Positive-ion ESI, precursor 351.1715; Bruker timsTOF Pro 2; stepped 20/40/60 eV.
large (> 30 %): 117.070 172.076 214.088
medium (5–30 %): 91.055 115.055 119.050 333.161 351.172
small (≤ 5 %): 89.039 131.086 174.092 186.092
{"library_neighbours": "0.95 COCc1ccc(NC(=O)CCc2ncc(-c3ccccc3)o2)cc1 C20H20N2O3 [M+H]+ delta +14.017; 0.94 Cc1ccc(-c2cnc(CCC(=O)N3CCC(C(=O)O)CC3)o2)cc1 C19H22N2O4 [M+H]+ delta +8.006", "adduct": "[M+H]+", "neutral_mass": "350.1630", "candidate_formulas": "C21H22N2O3 (+3.4 ppm), C11H26N8OS2 (-8.2 ppm), C10H24F2N4O7 (+8.3 ppm); 54 CHNOPSFCl formulas within 10 ppm", "formula": "C21H22N2O3", "groups": "amide, methoxy, benzene ring", "smiles": "COCc1ccc(NC(=O)CCc2ncc(-c3ccc(C)cc3)o2)cc1"}
